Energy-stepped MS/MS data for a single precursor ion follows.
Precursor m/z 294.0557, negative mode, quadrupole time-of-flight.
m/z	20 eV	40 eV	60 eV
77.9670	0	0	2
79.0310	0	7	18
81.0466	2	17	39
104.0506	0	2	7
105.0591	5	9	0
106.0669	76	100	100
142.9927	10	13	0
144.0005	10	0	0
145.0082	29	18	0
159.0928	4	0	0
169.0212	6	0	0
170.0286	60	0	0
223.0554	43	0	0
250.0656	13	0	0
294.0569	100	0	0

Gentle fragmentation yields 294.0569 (C12H12N3O4S-) as the main ion, while stronger fragmentation makes 106.0669 (C7H8N-) the main ion.
Adduct: [M-H]-
Formula: C12H13N3O4S
Smiles: Cc1ccc(NS(=O)(=O)c2cnn(C)c2)cc1C(=O)O
